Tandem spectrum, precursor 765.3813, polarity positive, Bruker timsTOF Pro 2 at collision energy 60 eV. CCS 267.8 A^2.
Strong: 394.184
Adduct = [2M+Na]+
Neutral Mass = 371.1957
Formula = C19H25N5O3
